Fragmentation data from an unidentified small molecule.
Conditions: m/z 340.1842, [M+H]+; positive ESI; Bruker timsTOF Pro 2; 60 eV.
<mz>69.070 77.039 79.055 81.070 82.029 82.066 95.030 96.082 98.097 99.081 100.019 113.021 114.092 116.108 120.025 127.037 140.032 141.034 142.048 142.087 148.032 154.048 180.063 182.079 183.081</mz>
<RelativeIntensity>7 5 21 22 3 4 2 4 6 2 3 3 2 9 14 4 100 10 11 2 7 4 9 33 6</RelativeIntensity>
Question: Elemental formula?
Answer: C17H23F2N3O2
Question: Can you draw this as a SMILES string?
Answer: C(=O)(NC1CCN(c2c(F)cccc2F)C1)N1CCC(CO)CC1
